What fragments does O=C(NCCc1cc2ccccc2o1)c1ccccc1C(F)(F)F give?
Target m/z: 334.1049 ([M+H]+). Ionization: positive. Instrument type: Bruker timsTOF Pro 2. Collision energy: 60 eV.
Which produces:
# tall (>30%)
115.0552; 117.0708; 91.0549; 130.0297; 145.0268
# medium (5-30%)
102.0346; 127.0552; 173.0216
# short (<5%)
145.0658; 150.0359
CCS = 168.6
